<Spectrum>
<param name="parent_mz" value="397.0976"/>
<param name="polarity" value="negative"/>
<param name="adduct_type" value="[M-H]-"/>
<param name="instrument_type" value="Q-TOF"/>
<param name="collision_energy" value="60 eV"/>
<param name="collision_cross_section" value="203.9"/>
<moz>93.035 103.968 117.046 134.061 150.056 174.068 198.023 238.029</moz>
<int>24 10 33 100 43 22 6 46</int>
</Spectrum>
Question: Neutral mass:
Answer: 398.1049
Question: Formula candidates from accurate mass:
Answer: C19H18N4O4S (0.0 ppm), C13H17F3N4O7 (-0.1 ppm), C18H21F2N2O2PS (+4.9 ppm); 194 CHNOPSFCl formulas within 10 ppm
Question: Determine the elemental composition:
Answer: C19H18N4O4S
Question: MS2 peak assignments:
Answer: 238.029 C9H8N3O3S-; 198.023 C8H8NO3S-; 174.068 C9H8N3O-; 134.061 C8H8NO-; 117.046 C7H5N2-
Question: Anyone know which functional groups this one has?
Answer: amide, sulfonamide, benzene ring
Question: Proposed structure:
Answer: CNC(=O)c1ccc(S(=O)(=O)Nc2nnc(-c3ccc4c(c3)CCC4)o2)cc1
Question: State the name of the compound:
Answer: 4-{[5-(2,3-dihydro-1H-inden-5-yl)-1,3,4-oxadiazol-2-yl]sulfamoyl}-N-methylbenzamide
